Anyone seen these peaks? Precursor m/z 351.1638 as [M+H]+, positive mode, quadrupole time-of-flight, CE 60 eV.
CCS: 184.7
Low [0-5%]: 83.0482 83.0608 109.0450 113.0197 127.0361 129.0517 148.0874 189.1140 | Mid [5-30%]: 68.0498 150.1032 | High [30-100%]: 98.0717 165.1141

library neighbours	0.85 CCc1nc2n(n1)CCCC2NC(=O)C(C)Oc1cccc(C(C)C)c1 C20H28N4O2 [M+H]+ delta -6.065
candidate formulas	C17H20F2N4O2 (+3.1 ppm), C19H26O4S (+3.8 ppm), C18H29Cl2FO (-4.1 ppm), C12H18F4N8 (-7.2 ppm), C10H17F3N10O (+7.5 ppm); 57 CHNOPSFCl formulas within 10 ppm
formula	C17H20F2N4O2
fragments	189.1140 C10H13N4+; 127.0361 C7H5F2+; 109.0450 C7H6F+; 98.0717 C4H8N3+; 68.0498 C4H6N+
diagnostic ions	109.0450 = fluorobenzyl
name	2-(3,4-difluorophenoxy)-N-{2-ethyl-5H,6H,7H,8H-[1,2,4]triazolo[1,5-a]pyridin-8-yl}propanamide
smiles	CCc1nc2n(n1)CCCC2NC(=O)C(C)Oc1ccc(F)c(F)c1
